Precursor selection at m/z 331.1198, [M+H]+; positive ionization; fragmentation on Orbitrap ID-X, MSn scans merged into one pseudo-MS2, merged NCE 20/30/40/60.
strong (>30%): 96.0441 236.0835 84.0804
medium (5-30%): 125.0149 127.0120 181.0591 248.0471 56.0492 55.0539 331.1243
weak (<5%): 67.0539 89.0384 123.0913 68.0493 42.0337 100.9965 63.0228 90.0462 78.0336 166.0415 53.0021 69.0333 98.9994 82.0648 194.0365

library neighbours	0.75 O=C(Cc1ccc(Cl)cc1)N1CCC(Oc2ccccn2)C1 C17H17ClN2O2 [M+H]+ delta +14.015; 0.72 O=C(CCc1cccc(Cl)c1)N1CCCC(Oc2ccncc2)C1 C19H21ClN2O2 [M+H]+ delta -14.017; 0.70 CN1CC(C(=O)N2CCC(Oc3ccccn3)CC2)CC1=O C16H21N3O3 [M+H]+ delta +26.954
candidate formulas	C16H23FO2S2 (+0.5 ppm), C18H19ClN2O2 (-3.0 ppm), C15H19FO7 (+3.2 ppm), C13H21F3O4S (+3.8 ppm), C16H18ClF3N2 (+4.4 ppm); 34 CHNOPSFCl formulas within 5 ppm
formula	C18H19ClN2O2
groups	amide, benzene ring, pyridine, piperidine, aryl chloride
smiles	O=C(Cc1ccc(Cl)cc1)N1CCC(Oc2ccncc2)CC1
